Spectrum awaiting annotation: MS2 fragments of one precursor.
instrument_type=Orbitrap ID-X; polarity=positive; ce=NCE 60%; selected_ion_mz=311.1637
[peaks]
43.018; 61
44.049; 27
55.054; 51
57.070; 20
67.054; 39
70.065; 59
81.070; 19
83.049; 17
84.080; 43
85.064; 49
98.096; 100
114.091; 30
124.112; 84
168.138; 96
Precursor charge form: [M+H]+. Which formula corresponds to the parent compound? C15H23ClN4O. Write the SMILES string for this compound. CN(c1ncc(Cl)cn1)C1CCN(CC2CCCO2)CC1.
